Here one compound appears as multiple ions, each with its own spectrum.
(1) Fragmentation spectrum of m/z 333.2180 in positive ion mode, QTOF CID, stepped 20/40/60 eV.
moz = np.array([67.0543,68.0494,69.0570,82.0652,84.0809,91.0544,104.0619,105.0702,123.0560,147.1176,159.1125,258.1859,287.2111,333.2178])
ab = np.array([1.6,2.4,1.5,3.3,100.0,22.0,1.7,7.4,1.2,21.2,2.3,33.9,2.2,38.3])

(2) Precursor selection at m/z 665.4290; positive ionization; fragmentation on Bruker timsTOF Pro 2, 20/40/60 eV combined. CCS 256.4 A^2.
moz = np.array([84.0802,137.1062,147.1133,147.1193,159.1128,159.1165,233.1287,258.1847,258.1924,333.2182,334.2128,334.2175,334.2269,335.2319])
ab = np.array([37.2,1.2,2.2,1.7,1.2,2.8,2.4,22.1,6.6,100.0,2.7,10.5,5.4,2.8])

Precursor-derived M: 332.2107 from 333.2180 as [M+H]+; 332.2109 from 665.4290 as [2M+H]+.
1. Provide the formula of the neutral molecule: C19H28N2O3
2. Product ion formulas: from the [M+H]+ precursor, 258.1859 C17H24NO+; 147.1176 C11H15+; 105.0702 C8H9+; 91.0544 C7H7+; 84.0809 C5H10N+
3. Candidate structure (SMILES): O=C(O)CNC1(C)CCN(C(=O)Cc2ccc(CCCC)cc2)C1
